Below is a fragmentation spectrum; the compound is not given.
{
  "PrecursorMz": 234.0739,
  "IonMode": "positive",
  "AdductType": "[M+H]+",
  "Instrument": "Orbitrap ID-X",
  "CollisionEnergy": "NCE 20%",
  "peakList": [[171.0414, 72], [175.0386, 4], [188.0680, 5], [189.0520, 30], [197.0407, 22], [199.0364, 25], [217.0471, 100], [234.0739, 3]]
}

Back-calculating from [M+H]+, 234.0739 - 1.0073 yields a neutral mass of 233.0666 Da.
Accurate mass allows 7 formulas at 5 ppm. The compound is C10H10F3NO2 (+1.1 ppm, 5 rings plus double bonds).
Diagnostic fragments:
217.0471 C10H8F3O2+, loss of ammonia (H3N)
199.0364 C10H6F3O+, loss of H5NO
197.0407 C10H7F2O2+, loss of FH4N
189.0520 C9H8F3O+, loss of CH3NO
188.0680 C9H9F3N+, loss of formic acid (or H2O + CO) (CH2O2)
171.0414 C9H6F3+, loss of CH5NO2
Observed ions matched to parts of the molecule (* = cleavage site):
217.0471 *C(C)(C(=O)O)c1cccc(C(F)(F)F)c1
199.0364 *C(=O)C(*)(C)c1cccc(C(F)(F)F)c1
188.0680 *C(C)(N)c1cccc(C(F)(F)F)c1
171.0414 *C(*)(C)c1cccc(C(F)(F)F)c1
Identified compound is 2-amino-2-[3-(trifluoromethyl)phenyl]propanoic acid; C10H10F3NO2; CC(N)(C(=O)O)c1cccc(C(F)(F)F)c1
